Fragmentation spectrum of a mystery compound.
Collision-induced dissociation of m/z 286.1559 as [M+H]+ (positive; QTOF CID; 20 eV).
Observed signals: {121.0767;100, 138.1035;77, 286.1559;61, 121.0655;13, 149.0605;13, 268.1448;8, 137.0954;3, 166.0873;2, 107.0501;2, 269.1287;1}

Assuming [M+H]+, what neutral mass results? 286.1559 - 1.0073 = 285.1486 Da.
Note: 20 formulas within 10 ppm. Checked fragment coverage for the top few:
C13H20FN3O3 -0.9 ppm, 100%
C14H24NO3P -2.7 ppm, 100%
C16H19N3O2 +3.1 ppm, 100%
C9H16FN9O +8.6 ppm, 100%
Fragment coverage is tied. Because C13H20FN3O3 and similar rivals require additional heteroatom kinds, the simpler C16H19N3O2 is chosen (+3.1 ppm; RDBE 9).
Which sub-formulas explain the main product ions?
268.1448 C16H18N3O+, loss of water (H2O)
149.0605 C9H9O2+, loss of C7H11N3
138.1035 C7H12N3+, loss of C9H8O2
121.0767 C7H9N2+, loss of C9H11NO2
121.0655 C8H9O+, loss of C8H11N3O
Fragmentation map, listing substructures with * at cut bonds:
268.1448 *c1cccc(CCC(=O)NC(C)c2nccnc2C)c1
149.0605 *C(=O)CCc1cccc(O)c1
138.1035 *NC(C)c1nccnc1C
121.0767 *C(C)c1nccnc1C
All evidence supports C16H19N3O2 with the connectivity Cc1nccnc1C(C)NC(=O)CCc1cccc(O)c1.
Isomeric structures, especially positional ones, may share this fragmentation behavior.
